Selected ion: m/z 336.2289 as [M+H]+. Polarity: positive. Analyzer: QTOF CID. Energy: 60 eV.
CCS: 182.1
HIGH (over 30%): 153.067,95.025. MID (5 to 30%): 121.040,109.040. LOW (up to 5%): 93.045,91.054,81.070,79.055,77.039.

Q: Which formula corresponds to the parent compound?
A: C18H29N3O3
Q: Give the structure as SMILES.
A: COCCn1ccc(C(=O)N2CCCC2C2CCCCC2(C)O)n1
Q: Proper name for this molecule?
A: 2-{1-[1-(2-methoxyethyl)-1H-pyrazole-3-carbonyl]pyrrolidin-2-yl}-1-methylcyclohexan-1-ol
